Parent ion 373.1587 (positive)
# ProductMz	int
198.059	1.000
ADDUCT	[M+H]+
FORMULA	C20H24N2O3S
FRAGMENTS	198.059 C9H12NO2S+
GROUPS	sulfone; urea; benzene ring
SMILES	CC(CCc1ccccc1)NC(=O)N1CCS(=O)(=O)c2ccccc2C1
INSTRUMENT	Bruker timsTOF Pro 2
COLLISION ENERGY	20 eV
CCS	179.6
